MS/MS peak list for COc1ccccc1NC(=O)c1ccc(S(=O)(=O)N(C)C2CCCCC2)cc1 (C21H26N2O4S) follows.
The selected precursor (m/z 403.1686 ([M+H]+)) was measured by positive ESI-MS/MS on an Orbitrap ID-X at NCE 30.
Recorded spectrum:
- large (above 30% of base peak): 280.101 [C14H18NO3S+]
- medium (5-30%): 216.138 105.033 [C7H5O+]
- small (below 5%): 198.022 [C8H8NO3S+] 88.075
